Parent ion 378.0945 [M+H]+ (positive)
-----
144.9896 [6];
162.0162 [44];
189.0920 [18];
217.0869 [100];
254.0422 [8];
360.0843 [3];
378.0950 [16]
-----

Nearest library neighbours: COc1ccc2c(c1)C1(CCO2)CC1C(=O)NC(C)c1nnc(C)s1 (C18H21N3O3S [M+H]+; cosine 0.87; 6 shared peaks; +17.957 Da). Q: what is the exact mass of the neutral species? 377.0868. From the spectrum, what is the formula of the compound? C17H19N3O3S2. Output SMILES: COc1ccc2c(c1)C1(CCO2)CC1C(=O)NCc1nnc(SC)s1. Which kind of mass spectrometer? Bruker timsTOF Pro 2. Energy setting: 20 eV. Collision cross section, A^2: 176.4.
